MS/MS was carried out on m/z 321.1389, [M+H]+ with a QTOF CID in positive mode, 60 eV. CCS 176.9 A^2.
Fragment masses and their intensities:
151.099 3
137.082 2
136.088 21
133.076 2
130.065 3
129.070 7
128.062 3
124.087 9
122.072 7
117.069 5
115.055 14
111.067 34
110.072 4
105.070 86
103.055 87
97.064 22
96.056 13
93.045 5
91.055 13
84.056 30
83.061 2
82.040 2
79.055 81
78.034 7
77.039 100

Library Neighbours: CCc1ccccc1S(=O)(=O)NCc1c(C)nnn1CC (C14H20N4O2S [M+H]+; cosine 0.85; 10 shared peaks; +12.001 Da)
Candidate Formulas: C15H20N4O2S (+2.9 ppm), C22H21Cl (-4.9 ppm), C20H20N2S (-9.7 ppm); 49 CHNOPSFCl formulas within 10 ppm
Formula: C15H20N4O2S
Precursor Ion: C15H21N4O2S+
Fragments: 111.067 C4H7N4+, 105.070 C8H9+, 103.055 C8H7+, 79.055 C6H7+, 77.039 C6H5+
Smiles: CCc1cccc(S(=O)(=O)NCc2nnc(C)n2C2CC2)c1
